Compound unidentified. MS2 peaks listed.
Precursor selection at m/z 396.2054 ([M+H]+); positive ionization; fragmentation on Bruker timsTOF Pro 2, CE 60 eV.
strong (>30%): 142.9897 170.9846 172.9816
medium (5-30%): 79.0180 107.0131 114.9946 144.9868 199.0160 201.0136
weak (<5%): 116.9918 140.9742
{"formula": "C20H30ClN3O3", "smiles": "CCCOc1c(Cl)cc(C(=O)N2CCN(C3CCNC3)CC2)cc1OCC", "name": "1-(3-chloro-5-ethoxy-4-propoxybenzoyl)-4-(pyrrolidin-3-yl)piperazine"}
